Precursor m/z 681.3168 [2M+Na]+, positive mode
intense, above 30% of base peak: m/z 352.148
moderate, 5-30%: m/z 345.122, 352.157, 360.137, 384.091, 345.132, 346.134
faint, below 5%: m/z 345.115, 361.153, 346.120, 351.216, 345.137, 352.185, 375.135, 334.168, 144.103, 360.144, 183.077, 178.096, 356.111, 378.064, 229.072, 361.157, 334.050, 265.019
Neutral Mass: 329.1627
Formula: C19H23NO4
Smiles: CC1CN(C(=O)C2CC23CCOc2ccccc23)CC1(C)C(=O)O
Instrument: Bruker timsTOF Pro 2
Collision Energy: stepped 20/40/60 eV
